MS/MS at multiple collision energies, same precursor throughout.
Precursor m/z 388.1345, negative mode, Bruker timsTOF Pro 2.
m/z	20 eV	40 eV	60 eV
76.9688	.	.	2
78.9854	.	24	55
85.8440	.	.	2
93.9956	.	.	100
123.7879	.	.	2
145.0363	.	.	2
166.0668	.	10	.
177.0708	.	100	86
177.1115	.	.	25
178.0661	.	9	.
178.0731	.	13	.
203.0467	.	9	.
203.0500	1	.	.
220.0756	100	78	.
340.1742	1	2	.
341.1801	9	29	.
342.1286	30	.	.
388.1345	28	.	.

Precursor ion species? [M+HCOO]-
Formula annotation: C15H22FN3O3S
Top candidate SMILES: CS(=O)(=O)N1CCCC(NC(=O)NCCc2cccc(F)c2)C1
